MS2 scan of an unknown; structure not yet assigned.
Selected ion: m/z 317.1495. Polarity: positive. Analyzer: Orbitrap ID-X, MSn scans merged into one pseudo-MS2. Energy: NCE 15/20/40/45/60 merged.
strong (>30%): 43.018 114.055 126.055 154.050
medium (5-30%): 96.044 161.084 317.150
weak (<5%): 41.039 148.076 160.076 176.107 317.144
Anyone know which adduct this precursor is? [M+H]+. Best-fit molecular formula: C17H20N2O4. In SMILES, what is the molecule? O(CC(=O)N1CCCc2cccc(OC)c21)Cc1cc(C)on1.
